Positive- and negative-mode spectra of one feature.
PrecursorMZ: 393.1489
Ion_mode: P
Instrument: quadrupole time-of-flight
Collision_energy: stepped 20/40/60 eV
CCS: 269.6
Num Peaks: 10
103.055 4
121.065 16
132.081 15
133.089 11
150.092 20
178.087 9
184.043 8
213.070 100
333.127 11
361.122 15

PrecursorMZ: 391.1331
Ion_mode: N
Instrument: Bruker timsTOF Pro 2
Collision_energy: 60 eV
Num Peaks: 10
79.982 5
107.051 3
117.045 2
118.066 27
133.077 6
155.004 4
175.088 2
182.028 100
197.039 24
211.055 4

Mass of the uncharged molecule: 392.1416 from 393.1489 as [M+H]+; 392.1404 from 391.1331 as [M-H]-.
- Write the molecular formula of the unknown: C19H24N2O5S
- Determine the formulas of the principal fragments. from the [M-H]- precursor, 211.055 C9H11N2O2S-, 197.039 C8H9N2O2S-, 182.028 C8H8NO2S-, 107.051 C7H7O-, 79.982 H2NO2S-
- Structure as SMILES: COc1cccc(C(OC)C(=O)N(C)C(C)c2cccc(S(N)(=O)=O)c2)c1
- Which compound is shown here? 2-methoxy-2-(3-methoxyphenyl)-N-methyl-N-[1-(3-sulfamoylphenyl)ethyl]acetamide
